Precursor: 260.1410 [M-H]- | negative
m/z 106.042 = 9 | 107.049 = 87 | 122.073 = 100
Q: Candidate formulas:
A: C7H19N9S (-0.5 ppm), C14H19N3O2 (+2.1 ppm), C12H24NO3P (-4.2 ppm), C13H24ClNO2 (-4.9 ppm); 8 CHNOPSFCl formulas within 10 ppm
Q: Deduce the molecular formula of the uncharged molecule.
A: C14H19N3O2
Q: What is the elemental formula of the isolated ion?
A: C14H18N3O2-
Q: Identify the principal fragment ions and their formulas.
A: 122.073 C6H8N3-; 107.049 C7H7O-; 106.042 C5H4N3-
Q: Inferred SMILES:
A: CCc1cc(N2CC(C(=O)O)C(C3CC3)C2)ncn1
Q: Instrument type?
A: Bruker timsTOF Pro 2
Q: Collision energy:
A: 60 eV
Q: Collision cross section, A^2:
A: 170.7
